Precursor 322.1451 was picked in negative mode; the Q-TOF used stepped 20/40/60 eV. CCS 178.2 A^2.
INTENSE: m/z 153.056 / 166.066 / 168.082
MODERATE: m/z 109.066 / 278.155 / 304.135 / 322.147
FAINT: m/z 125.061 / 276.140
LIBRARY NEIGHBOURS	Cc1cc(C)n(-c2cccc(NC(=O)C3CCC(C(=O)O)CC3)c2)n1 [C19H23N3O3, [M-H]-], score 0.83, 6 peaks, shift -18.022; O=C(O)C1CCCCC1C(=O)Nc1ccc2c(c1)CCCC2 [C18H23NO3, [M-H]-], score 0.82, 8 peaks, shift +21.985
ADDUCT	[M-H]-
FORMULA	C20H21NO3
SMILES	O=C(O)C1CCCCC1C(=O)Nc1ccccc1-c1ccccc1
